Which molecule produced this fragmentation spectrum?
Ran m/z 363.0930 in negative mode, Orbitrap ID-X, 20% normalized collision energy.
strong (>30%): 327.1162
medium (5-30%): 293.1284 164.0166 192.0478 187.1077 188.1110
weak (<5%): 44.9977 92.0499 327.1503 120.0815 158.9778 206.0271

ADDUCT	[M+Cl]-
NEUTRAL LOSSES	ClH (hydrogen chloride) to 327.1162
FORMULA	C18H20N2O2S
GROUPS	amide; thioether; benzene ring
SMILES	Cc1ccc(NC(=O)CSCC(=O)Nc2ccccc2)c(C)c1
